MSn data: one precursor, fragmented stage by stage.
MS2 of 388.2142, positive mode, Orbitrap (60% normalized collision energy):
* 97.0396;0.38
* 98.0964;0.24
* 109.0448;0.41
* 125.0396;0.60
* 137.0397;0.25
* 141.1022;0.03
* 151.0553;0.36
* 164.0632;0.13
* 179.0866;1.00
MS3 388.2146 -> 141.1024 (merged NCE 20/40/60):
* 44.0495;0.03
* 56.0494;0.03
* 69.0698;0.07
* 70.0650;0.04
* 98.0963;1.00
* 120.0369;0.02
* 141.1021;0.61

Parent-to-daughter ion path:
C20H27FN5O2+ -(C13H14FN3O)-> C7H13N2O+
{"adduct": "[M+H]+", "formula": "C20H26FN5O2", "smiles": "CC1(C)CC(NC(=O)N2CCC(Cn3ccnn3)CC2)c2ccc(F)cc2O1"}
